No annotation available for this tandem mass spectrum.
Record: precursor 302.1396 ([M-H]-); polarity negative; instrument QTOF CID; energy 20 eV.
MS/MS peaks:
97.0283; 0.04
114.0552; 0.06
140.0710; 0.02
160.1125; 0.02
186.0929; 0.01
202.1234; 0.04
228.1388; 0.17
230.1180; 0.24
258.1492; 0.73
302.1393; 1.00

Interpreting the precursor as [M-H]- gives M = 302.1396 + 1.0073, i.e. 303.1469 Da.
Neutral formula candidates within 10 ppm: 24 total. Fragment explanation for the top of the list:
C17H21NO4 -0.6 ppm, 97%
C8H23FN5O4P -1.0 ppm, 95%
C12H22ClN5O2 +2.2 ppm, 99%
C11H22N5O3P +2.8 ppm, 100%
Tied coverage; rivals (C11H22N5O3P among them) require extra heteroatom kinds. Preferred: C17H21NO4, -0.6 ppm, RDBE 8.
Working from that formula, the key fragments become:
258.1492 C16H20NO2-, loss of carbon dioxide (CO2)
230.1180 C14H16NO2-, loss of C3H4O2
228.1388 C15H18NO-, loss of C2H2O3
202.1234 C13H16NO-, loss of C4H4O3
114.0552 C5H8NO2-, loss of C12H12O2
97.0283 C5H5O2-, loss of C12H15NO2
Annotated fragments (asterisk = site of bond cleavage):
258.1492 *c1ccccc1C1CCN(C(=O)C2CCCO2)CC1
114.0552 *N(*)C(=O)C1CCCO1
97.0283 *C(=O)C1CCCO1
So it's O=C(O)c1ccccc1C1CCN(C(=O)C2CCCO2)CC1, which fits C17H21NO4.
